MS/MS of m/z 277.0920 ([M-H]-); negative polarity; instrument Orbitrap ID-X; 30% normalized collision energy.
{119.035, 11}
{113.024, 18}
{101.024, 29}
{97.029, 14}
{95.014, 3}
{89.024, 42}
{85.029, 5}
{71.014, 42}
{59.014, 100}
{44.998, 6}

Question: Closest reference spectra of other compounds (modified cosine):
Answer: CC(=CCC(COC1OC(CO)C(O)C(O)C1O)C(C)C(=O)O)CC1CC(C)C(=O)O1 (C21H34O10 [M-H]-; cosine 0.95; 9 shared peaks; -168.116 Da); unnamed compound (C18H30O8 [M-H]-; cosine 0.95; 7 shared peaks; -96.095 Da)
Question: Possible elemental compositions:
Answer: C11H18O8 (-3.2 ppm), C7H14F4N4O3 (-3.3 ppm), C14H21Cl2F (-4.2 ppm), C13H12F2N4O (+4.9 ppm); 13 CHNOPSFCl formulas within 5 ppm
Question: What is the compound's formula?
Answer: C11H18O8
Question: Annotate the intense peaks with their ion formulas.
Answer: 119.035 C4H7O4-; 113.024 C5H5O3-; 101.024 C4H5O3-; 97.029 C5H5O2-; 89.024 C3H5O3-; 71.014 C3H3O2-; 59.014 C2H3O2-; 44.998 CHO2-
Question: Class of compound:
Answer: Lipids and lipid-like molecules / Saccharolipids
Question: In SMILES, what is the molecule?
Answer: OC1C(OCCC(=C)C(=O)O)OC(CO)C(O)C1O
Question: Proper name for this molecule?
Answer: Securiterpenoside
